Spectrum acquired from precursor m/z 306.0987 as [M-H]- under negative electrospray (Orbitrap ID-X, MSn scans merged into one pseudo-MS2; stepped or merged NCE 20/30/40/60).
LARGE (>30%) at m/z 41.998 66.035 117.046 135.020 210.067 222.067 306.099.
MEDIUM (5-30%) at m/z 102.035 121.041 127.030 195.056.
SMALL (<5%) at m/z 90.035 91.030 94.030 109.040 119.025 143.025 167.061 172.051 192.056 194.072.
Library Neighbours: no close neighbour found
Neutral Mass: 307.1069
Formula: C16H13N5O2
Fragments: 222.067 C13H8N3O-; 210.067 C12H8N3O-; 117.046 C7H5N2-; 66.035 C4H4N-; 41.998 CNO-
Smiles: Cc1nc(Cn2cccc2C(=O)Nc2cccc(C#N)c2)no1
